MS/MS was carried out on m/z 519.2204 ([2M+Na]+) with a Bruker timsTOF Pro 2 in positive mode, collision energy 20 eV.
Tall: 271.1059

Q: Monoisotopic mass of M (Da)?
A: 248.1161
Q: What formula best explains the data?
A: C13H16N2O3
